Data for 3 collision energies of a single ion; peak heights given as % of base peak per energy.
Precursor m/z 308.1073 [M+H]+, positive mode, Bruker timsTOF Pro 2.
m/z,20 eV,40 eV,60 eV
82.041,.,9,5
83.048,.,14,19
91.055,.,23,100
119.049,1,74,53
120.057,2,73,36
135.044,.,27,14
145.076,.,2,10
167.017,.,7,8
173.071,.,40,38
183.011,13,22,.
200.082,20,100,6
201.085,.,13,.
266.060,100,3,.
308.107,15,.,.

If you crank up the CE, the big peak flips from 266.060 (C11H12N3O3S+) to 91.055 (C7H7+).
Fragments: 266.060 C11H12N3O3S+, 183.011 C8H7O3S+, 119.049 C8H7O+, 91.055 C7H7+
Formula: C14H17N3O3S
Smiles: CC(C)n1nccc1NS(=O)(=O)c1ccc2c(c1)CCO2
